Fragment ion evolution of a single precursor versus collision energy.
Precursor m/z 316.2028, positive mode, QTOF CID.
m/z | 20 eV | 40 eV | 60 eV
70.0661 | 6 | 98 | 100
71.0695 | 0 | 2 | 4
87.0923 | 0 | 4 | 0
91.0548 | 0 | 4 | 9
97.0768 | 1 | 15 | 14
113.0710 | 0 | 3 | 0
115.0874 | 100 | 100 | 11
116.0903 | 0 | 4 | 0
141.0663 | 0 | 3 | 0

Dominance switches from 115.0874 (C5H11N2O+) to 70.0661 (C4H8N+) across the collision energy range.
Adduct: [M+H]+. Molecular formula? C18H25N3O2. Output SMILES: O=C(NCC1(Cc2ccccc2)CCC1)NC1CCCNC1=O. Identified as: 3-[(1-benzylcyclobutyl)methyl]-1-(2-oxopiperidin-3-yl)urea.
